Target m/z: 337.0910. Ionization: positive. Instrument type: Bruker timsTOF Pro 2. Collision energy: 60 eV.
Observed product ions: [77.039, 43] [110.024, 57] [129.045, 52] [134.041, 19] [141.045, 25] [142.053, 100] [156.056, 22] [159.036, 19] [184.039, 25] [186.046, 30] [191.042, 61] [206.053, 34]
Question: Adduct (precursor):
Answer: [M+H]+
Question: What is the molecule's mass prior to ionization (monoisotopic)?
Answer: 336.0834
Question: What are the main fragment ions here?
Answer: 206.053 C10H6F2N3+, 191.042 C10H5F2N2+, 142.053 C9H6N2+, 110.024 C5H4NO2+, 77.039 C6H5+
Question: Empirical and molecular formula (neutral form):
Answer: C15H11F3N4O2
Question: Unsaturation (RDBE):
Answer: 11
Question: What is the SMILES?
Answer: Cc1cc(C(=O)Nc2cnn(-c3ccccc3)c2C(F)(F)F)no1
